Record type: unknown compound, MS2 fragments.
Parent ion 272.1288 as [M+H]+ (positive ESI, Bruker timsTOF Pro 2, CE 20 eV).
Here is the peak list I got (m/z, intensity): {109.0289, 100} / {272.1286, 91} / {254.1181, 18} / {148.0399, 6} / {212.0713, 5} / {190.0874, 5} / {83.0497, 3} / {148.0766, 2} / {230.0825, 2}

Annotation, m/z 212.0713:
C13H10NO2+
What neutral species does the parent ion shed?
H2O (water) to 254.1181
MolecularFormula:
C16H17NO3
Substructure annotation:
amide; benzene ring; furan
Suggested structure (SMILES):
N(C(=O)c1ccc(C)o1)c1cccc2c1OC(C)(C)C2
